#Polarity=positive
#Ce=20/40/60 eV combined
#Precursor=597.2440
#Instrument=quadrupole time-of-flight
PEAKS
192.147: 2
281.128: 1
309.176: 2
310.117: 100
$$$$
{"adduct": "[2M+Na]+", "formula": "C15H17N3O3", "fragments": "310.117 C15H17N3NaO3+"}
